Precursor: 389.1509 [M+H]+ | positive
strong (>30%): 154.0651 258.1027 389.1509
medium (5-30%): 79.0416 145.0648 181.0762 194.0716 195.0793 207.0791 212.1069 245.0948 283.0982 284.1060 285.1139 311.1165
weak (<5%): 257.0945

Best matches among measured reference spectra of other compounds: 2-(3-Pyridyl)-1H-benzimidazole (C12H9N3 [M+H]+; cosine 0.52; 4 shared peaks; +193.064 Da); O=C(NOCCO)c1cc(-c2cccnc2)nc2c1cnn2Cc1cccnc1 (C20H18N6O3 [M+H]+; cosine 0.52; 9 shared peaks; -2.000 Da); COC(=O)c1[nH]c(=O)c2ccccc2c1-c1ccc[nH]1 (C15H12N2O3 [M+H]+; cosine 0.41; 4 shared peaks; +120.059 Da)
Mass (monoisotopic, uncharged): 388.1436
Possible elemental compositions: C24H16N6 (-0.1 ppm), C19H27F2O2PS (-0.3 ppm), C16H25F4O4P (+2.5 ppm), C15H25ClN6O2S (-3.1 ppm); 65 CHNOPSFCl formulas within 5 ppm
Give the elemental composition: C24H16N6
Identify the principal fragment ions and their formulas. 311.1165 C19H13N5+, 195.0793 C12H9N3+, 194.0716 C12H8N3+, 79.0416 C5H5N+
Enter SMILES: c1cc(-c2nc3ccc(-c4ccc5nc(-c6ccncc6)[nH]c5c4)cc3[nH]2)ccn1
What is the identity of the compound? Ridinilazole
Instrument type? Orbitrap ID-X
Collision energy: NCE 20/60/75 merged
